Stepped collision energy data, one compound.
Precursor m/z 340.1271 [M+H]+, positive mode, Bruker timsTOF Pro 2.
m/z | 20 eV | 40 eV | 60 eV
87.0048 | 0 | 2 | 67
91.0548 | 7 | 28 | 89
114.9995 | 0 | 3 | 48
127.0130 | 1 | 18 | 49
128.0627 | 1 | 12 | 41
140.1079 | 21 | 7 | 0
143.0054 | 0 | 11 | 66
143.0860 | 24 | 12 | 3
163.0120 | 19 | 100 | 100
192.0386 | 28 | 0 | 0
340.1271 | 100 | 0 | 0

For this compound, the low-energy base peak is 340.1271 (C16H17F3N3O2+) and the high-energy base peak is 163.0120 (C5H2F3N2O+).
Give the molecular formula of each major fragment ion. 192.0386 C6H5F3N3O+, 163.0120 C5H2F3N2O+, 143.0860 C11H11+, 143.0054 C5HF2N2O+, 91.0548 C7H7+. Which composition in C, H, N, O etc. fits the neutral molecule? C16H16F3N3O2. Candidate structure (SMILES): O=C(c1cc(C(F)(F)F)n[nH]1)N1CCC(CO)(c2ccccc2)C1. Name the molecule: {3-phenyl-1-[3-(trifluoromethyl)-1H-pyrazole-5-carbonyl]pyrrolidin-3-yl}methanol.
